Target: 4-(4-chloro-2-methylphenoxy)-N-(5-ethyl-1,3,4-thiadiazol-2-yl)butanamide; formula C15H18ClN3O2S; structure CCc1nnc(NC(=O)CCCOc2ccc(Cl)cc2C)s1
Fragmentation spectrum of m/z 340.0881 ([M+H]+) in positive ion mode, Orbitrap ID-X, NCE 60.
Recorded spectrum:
n	Product m/z	Abund
1	41.038	25
2	43.029	26
3	69.033	171
4	75.001	338
5	88.021	63
6	113.016	87
7	130.043	1000
8	155.026	109
9	156.022	61
